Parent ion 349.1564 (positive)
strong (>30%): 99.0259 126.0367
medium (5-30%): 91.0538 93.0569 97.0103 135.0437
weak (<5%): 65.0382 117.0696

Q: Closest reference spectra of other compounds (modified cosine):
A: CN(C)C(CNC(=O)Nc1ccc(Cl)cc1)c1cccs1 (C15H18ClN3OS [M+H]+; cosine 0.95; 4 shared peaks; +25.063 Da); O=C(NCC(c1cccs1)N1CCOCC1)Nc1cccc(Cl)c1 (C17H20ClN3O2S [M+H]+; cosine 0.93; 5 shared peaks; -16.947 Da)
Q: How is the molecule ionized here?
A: [M+H]+
Q: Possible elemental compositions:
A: C14H28F3O2PS (-2.4 ppm), C14H25F4O3P (+4.0 ppm), C18H24N2O3S (-4.7 ppm); 34 CHNOPSFCl formulas within 5 ppm
Q: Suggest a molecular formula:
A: C18H24N2O3S
Q: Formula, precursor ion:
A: C18H25N2O3S+
Q: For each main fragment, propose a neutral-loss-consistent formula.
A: 126.0367 C6H8NS+; 117.0696 C9H9+; 99.0259 C5H7S+; 97.0103 C5H5S+; 91.0538 C7H7+
Q: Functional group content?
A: alcohol; urea; benzene ring; thiophene
Q: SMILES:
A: O=C(NCCCc1ccccc1)NCC(OCCO)c1cccs1
Q: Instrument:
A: Orbitrap ID-X
Q: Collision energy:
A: NCE 60
